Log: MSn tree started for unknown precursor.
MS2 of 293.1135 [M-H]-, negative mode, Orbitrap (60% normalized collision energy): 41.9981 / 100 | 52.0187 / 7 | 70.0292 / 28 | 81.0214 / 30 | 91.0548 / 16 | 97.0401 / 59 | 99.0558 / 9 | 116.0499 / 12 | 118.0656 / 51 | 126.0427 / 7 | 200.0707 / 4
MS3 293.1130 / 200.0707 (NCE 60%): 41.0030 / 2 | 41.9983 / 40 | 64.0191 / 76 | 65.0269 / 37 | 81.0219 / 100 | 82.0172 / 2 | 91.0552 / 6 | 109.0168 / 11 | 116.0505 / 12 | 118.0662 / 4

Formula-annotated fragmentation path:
C14H17N2O5-, minus C2H7NO3 gives C12H10NO2-
What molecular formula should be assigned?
C14H18N2O5
Title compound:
aspartame
Best-matching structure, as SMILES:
COC(=O)C(Cc1ccccc1)NC(=O)C(N)CC(=O)O
